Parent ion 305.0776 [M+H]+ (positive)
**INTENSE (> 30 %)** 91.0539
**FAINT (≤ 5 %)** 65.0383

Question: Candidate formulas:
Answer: C15H16N2OS2 (-0.3 ppm), C7H18ClFN6S2 (-1.2 ppm), C14H12N2O6 (+2.6 ppm), C8H13F4N4O2P (-3.0 ppm), C9H13ClF4N4O (-3.5 ppm); 32 CHNOPSFCl formulas within 5 ppm
Question: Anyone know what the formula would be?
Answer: C15H16N2OS2
Question: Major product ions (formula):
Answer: 91.0539 C7H7+
Question: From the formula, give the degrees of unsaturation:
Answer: 9
Question: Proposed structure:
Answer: c1(Cn2c(C)c(C(C)=O)c(SC)nc2=S)ccccc1
Question: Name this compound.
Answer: 1-[1-benzyl-6-methyl-4-(methylsulfanyl)-2-thioxo-1,2-dihydro-5-pyrimidinyl]ethanone
Question: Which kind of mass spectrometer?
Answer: Orbitrap ID-X
Question: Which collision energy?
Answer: 60% (normalized)
